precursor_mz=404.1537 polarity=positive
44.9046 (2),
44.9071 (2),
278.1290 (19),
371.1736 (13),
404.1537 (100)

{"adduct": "[M+H]+", "formula": "C22H21N5OS", "smiles": "Cc1ccc(C(=O)Nc2ccc3c(c2)nc(CSc2nccc(C)n2)n3C)cc1", "name": "4-methyl-N-(1-methyl-2-{[(4-methyl-2-pyrimidinyl)sulfanyl]methyl}-1H-benzimidazol-5-yl)benzamide", "instrument": "Orbitrap ID-X", "collision_energy": "NCE 20%"}
